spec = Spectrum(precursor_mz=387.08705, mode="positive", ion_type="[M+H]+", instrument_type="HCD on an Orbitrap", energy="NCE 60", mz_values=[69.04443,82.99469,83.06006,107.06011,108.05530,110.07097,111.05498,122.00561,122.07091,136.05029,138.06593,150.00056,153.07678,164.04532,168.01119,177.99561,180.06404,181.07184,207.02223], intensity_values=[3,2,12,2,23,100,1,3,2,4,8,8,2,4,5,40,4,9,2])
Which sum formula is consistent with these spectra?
C16H14N6O4S
Translate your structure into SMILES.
Cn1ccnc1C1(CNC(=O)c2cc3cc[nH]c(=O)c3s2)NC(=O)NC1=O
